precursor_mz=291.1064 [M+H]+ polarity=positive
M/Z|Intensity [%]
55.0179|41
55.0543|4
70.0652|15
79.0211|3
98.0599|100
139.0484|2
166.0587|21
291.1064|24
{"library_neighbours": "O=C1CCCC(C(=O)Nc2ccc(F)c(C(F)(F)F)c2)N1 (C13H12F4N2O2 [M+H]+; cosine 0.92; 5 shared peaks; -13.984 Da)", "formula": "C11H13F3N4O2", "fragments": "166.0587 C5H7F3N3+, 98.0599 C5H8NO+, 70.0652 C4H8N+, 55.0543 C4H7+, 55.0179 C3H3O+", "smiles": "O=C1CCCC(C(=O)Nc2cnn(CC(F)(F)F)c2)N1", "instrument": "Orbitrap ID-X", "collision_energy": "stepped or merged NCE 20/30/60"}
